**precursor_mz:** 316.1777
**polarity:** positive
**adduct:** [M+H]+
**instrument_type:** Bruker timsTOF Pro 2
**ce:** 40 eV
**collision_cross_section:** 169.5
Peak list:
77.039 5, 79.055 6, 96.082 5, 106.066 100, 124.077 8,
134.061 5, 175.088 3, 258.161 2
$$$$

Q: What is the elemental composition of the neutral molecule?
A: C16H21N5O2
Q: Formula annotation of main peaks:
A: 134.061 C8H8NO+, 124.077 C7H10NO+, 106.066 C7H8N+, 96.082 C6H10N+, 79.055 C6H7+
Q: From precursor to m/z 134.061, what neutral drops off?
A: C8H14N4O
Q: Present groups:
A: amide, alcohol, pyridine, piperidine
Q: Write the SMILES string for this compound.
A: CCc1ccnc(C(=O)N2CCCC(O)(Cn3ccnn3)C2)c1
